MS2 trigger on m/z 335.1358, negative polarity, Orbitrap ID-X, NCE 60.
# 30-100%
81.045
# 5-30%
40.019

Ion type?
[M+HCOO]-
Candidate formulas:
C14H18N4O3 (-1.0 ppm), C9H19ClN8O (+1.9 ppm), C9H18F4N4O2 (+3.5 ppm), C11H19FN4O4 (-4.9 ppm); 11 CHNOPSFCl formulas within 5 ppm
Which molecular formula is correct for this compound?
C14H18N4O3
Seeing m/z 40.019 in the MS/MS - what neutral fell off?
C13H17N3O5
Compound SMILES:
O=C(O)c1cn(C2CCN(C(=O)C3CC=CCC3)C2)nn1
